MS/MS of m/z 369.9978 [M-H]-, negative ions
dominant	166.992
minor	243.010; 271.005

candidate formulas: C13H7F6NO3S (0.0 ppm), C12H10Cl2F3N3O3 (-0.1 ppm), C9H13ClF3NO7S (-0.7 ppm); 75 CHNOPSFCl formulas within 5 ppm
formula: C13H7F6NO3S
class: Benzene and substituted derivatives / Sulfanilides
smiles: COc1ccc(NS(=O)(=O)c2c(F)c(F)c(F)c(F)c2F)cc1F
name: Batabulin
instrument: Orbitrap ID-X
collision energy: NCE 60
